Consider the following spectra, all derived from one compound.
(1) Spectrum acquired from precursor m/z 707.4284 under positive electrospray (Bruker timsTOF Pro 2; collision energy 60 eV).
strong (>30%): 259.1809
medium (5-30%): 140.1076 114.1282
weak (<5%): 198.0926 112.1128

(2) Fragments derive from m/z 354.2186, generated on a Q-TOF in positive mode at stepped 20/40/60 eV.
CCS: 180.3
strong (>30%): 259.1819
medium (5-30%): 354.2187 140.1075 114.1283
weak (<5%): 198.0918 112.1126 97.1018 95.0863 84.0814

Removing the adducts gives 353.2106 from 707.4284 as [2M+H]+; 353.2113 from 354.2186 as [M+H]+.
formula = C21H27N3O2
fragments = from the [M+H]+ precursor, 259.1819 C16H23N2O+, 198.0918 C13H12NO+, 140.1075 C8H14NO+, 114.1283 C7H16N+, 112.1126 C7H14N+
smiles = O=C(NCc1ccc(Cn2ccccc2=O)cc1)N1CCCCCCC1
